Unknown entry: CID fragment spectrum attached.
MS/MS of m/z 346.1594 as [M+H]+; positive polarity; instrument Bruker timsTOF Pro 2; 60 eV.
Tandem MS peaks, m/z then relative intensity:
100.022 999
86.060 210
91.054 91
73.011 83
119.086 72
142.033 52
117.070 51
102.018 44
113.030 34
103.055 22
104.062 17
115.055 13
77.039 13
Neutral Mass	345.1511
Precursor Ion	C18H24N3O2S+
Fragments	142.033 C6H8NOS+, 119.086 C9H11+, 117.070 C9H9+, 113.030 C5H7NS+, 100.022 C4H6NS+, 91.054 C7H7+, 86.060 C4H8NO+
Diagnostic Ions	91.054 = benzyl/tropylium
Formula	C18H23N3O2S
Rdbe	9
Groups	urea, benzene ring, morpholine, thiazole
Smiles	CCc1ccccc1CNC(=O)N1CCOCC1c1nc(C)cs1
Name	N-[(2-ethylphenyl)methyl]-3-(4-methyl-1,3-thiazol-2-yl)morpholine-4-carboxamide
